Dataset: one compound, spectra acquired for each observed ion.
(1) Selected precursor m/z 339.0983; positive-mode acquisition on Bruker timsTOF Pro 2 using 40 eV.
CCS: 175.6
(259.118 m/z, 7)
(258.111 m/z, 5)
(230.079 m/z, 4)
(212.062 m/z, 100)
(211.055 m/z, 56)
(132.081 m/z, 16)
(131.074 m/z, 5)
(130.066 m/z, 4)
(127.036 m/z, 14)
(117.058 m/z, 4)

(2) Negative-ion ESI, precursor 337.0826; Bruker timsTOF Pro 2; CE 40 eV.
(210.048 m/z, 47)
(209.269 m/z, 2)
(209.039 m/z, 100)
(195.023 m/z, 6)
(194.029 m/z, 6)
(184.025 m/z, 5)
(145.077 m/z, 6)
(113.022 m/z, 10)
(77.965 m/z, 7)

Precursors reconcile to 338.0910 from 339.0983 as [M+H]+; 338.0899 from 337.0826 as [M-H]-.
Composition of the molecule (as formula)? C16H16F2N2O2S
Assign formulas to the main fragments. from the [M+H]+ precursor, 259.118 C16H15F2N+, 258.111 C16H14F2N+, 230.079 C14H10F2N+, 212.062 C9H12N2O2S+, 127.036 C7H5F2+
Structure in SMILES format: N1(Cc2cc(F)cc(F)c2)CCCc2ccc(S(N)(=O)=O)cc21
Molecule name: 1-[(3,5-difluorophenyl)methyl]-1,2,3,4-tetrahydroquinoline-7-sulfonamide
